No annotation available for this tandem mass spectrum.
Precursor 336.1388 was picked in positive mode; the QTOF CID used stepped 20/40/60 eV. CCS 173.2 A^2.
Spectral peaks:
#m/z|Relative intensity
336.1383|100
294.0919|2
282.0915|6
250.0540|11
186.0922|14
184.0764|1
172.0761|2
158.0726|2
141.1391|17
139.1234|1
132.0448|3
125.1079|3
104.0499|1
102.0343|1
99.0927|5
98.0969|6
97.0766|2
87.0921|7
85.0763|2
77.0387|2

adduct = [M+H]+
formula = C16H21N3O3S
groups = tertiary amine, sulfonamide, benzene ring, piperazine
smiles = O=S(=O)(Cc1noc2ccccc12)N1CCN(CC2CC2)CC1
